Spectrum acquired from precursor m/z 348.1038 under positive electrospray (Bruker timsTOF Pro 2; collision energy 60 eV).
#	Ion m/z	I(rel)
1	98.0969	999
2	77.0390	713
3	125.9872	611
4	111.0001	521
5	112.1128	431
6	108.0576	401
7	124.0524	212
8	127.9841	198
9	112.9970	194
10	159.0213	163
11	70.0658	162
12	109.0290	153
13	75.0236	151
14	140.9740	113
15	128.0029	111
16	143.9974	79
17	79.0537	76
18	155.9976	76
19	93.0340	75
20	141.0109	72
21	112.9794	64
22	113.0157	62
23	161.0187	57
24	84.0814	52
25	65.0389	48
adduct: [M+H]+
neutral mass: 347.0958
precursor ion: C15H23ClNO4S+
fragments: 159.0213 C7H8ClO2+, 112.1128 C7H14N+, 111.0001 C6H4Cl+, 98.0969 C6H12N+, 77.0390 C6H5+
diagnostic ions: 84.0814 = tetrahydropyridinium (piperidine type), 77.0390 = phenyl
formula: C15H22ClNO4S
rdbe: 5
groups: methoxy, sulfonamide, benzene ring, piperidine, aryl chloride
smiles: COc1cc(S(=O)(=O)N2CC(C)CC(C)C2)c(OC)cc1Cl
